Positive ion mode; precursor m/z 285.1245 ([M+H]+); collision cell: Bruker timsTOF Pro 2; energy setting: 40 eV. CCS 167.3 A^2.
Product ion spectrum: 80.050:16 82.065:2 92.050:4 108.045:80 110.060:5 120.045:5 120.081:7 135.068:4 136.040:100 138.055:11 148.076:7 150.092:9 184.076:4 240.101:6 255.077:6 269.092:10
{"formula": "C16H16N2O3", "smiles": "C(=O)(c1c[nH]c(=O)cc1C)N1CCOc2cc(C)ccc21"}
